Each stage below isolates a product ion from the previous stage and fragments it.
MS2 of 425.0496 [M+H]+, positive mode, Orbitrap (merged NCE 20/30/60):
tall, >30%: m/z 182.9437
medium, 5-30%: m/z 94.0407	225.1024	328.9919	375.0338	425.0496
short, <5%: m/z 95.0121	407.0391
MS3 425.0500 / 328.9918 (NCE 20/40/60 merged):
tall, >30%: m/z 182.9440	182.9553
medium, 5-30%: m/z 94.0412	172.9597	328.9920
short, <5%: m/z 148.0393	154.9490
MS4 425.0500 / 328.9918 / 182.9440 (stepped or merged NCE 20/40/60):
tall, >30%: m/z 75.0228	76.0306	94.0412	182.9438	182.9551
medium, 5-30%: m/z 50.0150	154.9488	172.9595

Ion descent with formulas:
C21H18BrN2O3+, minus C6H8O gives C15H10BrN2O2+, minus C8H6N2O gives C7H4BrO+
Suggest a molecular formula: C21H17BrN2O3. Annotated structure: O=C(Nc1ccc2c(c1)N(C(=O)c1ccco1)CCC2)c1ccccc1Br.
